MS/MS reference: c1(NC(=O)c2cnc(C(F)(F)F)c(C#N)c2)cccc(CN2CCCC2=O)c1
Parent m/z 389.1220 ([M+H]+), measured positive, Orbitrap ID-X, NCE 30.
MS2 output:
strong (>30%): 304.0697 [C15H9F3N3O+] 322.0802 [C15H11F3N3O2+] 98.0598 [C5H8NO+]
medium (5-30%): 277.0587 [C14H8F3N2O+]
weak (<5%): 70.0649 [C4H8N+] 371.1116 [C19H14F3N4O+] 389.1224 [C19H16F3N4O2+] 282.0678 86.0598 [C4H8NO+] 302.0743 [C15H10F2N3O2+] 284.0640
